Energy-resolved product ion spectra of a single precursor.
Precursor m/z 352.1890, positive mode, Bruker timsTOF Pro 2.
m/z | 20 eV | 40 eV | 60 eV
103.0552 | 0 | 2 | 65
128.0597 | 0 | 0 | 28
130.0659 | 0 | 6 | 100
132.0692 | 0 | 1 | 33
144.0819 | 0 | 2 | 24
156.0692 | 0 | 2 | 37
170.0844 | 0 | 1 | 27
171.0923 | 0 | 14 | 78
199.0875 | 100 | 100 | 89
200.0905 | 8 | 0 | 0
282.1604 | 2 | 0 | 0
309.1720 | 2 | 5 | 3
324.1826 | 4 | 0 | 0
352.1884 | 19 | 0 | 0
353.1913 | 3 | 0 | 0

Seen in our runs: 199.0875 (C12H11N2O+) tops the low-energy scan, 130.0659 (C9H8N+) tops the high-energy scan.
{"adduct": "[M+H]+", "fragments": "199.0875 C12H11N2O+, 171.0923 C11H11N2+, 170.0844 C11H10N2+, 156.0692 C10H8N2+, 144.0819 C10H10N+, 130.0659 C9H8N+", "formula": "C18H21N7O", "smiles": "Cc1cc(C)n(-c2ccc(C(=O)N3CCCC(c4nnn[nH]4)C3)cc2)n1"}
